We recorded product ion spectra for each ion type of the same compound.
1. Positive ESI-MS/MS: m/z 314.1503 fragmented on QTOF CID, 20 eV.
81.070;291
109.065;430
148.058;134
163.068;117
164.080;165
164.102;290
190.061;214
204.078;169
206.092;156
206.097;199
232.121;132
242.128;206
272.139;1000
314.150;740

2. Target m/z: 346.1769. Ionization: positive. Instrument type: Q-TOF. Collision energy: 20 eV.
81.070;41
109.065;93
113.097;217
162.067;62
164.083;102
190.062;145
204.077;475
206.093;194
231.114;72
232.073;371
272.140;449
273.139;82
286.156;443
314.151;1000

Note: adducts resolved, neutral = 345.1692 from 314.1503 as [M+H-CH3OH]+; 345.1696 from 346.1769 as [M+H]+.
{"formula": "C18H23N3O4", "fragments": "from the [M+H]+ precursor, 314.151 C17H20N3O3+; 286.156 C16H20N3O2+; 272.140 C15H18N3O2+; 232.073 C11H10N3O3+; 204.077 C10H10N3O2+", "smiles": "COC1(C(=O)Nc2ccc(OCc3noc(C)n3)cc2)CCCCC1"}
